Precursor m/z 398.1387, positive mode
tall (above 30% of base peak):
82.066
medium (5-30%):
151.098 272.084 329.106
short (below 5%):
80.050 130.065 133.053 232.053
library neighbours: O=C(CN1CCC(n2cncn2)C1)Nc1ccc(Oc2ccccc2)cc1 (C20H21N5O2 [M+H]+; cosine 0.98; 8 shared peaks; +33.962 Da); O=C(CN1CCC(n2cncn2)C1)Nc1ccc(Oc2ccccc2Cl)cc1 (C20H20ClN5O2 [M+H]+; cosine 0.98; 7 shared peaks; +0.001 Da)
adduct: [M+H]+
formula: C20H20ClN5O2
fragments: 329.106 C18H18ClN2O2+, 151.098 C7H11N4+, 82.066 C5H8N+
smiles: O=C(CN1CCC(n2cncn2)C1)Nc1ccc(Oc2cccc(Cl)c2)cc1
name: N-[4-(3-chlorophenoxy)phenyl]-2-[3-(1H-1,2,4-triazol-1-yl)pyrrolidin-1-yl]acetamide
instrument: Bruker timsTOF Pro 2
collision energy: 40 eV
ccs: 207.5
